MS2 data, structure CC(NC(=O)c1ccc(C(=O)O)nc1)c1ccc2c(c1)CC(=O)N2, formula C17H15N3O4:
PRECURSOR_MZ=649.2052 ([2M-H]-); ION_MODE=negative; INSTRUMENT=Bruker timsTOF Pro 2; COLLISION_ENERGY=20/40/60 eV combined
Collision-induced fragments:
mz: [121.0401,158.0619,165.0306,280.1109,324.1002]
abundance: [3,11,12,73,100]
CCS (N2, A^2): 256.2
